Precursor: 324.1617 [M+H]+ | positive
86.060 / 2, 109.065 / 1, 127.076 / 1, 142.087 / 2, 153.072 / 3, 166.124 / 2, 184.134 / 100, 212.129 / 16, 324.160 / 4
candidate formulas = C10H19F6N5 (-0.1 ppm), C17H22FNO4 (+3.5 ppm), C7H21ClF3N9 (-5.0 ppm), C14H26FNO4S (-6.9 ppm); 30 CHNOPSFCl formulas within 10 ppm
formula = C17H22FNO4
rdbe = 7
name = 4-[2-(4-fluorophenoxy)-2-methylpropanamido]cyclohexane-1-carboxylic acid
smiles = CC(C)(Oc1ccc(F)cc1)C(=O)NC1CCC(C(=O)O)CC1
instrument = Bruker timsTOF Pro 2
collision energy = 20 eV
ccs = 179.7
